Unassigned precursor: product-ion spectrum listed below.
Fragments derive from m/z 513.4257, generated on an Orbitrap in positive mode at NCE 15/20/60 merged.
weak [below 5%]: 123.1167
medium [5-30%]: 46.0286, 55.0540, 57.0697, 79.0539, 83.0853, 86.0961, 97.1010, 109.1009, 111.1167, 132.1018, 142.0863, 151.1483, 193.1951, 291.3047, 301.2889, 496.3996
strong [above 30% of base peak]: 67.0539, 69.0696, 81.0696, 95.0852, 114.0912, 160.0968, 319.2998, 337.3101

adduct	[M+NH4]+
formula	C29H53NO5
name	orlistat
smiles	CC(C)CC(NC=O)C(=O)OC(CCCCCCCCCCC)CC1OC(=O)C1CCCCCC
